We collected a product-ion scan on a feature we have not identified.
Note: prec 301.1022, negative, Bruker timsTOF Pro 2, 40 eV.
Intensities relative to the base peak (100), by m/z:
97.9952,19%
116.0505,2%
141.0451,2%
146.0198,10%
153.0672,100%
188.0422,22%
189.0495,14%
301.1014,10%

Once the [M-H]- adduct is accounted for, M = 301.1022 + 1.0073 = 302.1095 Da.
Note: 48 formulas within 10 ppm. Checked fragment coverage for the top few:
C7H20FN6O2PS +1.5 ppm, 100%
C13H19FN2O3S -1.9 ppm, 99%
C16H18N2O2S +1.9 ppm, 100%
C11H19ClN6S +4.7 ppm, 99%
C9H15FN8OS +7.0 ppm, 100%
Tie-break: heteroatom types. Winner C16H18N2O2S (+1.9 ppm, RDBE 9); runner-up C9H15FN8OS needs more element kinds.
Observed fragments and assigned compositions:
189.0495 C10H9N2S-, loss of C6H8O2
188.0422 C10H8N2S-, loss of C6H9O2
97.9952 C3H2N2S-, loss of C13H15O2
The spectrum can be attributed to N-(4-benzyl-1,3-thiazol-2-yl)oxane-4-carboxamide, C16H18N2O2S, O=C(Nc1nc(Cc2ccccc2)cs1)C1CCOCC1.
